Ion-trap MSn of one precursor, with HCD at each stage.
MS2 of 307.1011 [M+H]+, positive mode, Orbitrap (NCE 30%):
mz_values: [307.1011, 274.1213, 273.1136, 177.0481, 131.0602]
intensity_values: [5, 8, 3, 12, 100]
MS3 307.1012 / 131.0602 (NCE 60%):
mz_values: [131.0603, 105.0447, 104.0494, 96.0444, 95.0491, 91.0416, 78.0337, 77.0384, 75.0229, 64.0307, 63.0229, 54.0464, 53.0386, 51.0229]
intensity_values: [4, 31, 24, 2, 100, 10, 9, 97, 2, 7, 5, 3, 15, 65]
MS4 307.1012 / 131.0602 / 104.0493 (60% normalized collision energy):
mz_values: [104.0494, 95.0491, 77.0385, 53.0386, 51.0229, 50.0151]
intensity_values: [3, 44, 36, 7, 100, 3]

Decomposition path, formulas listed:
C17H15N4S+, minus C9H8N2S gives C8H7N2+, minus CHN gives C7H6N+
1. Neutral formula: C17H14N4S
2. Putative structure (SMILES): c1cccc2nc(C)nc(SCc3nc4ccccc4[nH]3)c12
